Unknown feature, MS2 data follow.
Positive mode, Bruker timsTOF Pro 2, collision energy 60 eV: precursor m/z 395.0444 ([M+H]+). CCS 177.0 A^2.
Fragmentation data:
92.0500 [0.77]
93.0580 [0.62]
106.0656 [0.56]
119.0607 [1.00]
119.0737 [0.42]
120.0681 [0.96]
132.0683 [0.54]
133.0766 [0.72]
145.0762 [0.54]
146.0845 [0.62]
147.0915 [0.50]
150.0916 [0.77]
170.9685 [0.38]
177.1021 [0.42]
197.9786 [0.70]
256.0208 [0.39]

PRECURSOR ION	C14H21BrFN2O3S+
FORMULA	C14H20BrFN2O3S
GROUPS	aniline nitrogen, sulfonamide, benzene ring, morpholine, aryl bromide
NAME	N-[2-bromo-5-(morpholin-4-yl)phenyl]-4-fluorobutane-1-sulfonamide
SMILES	O=S(=O)(CCCCF)Nc1cc(N2CCOCC2)ccc1Br
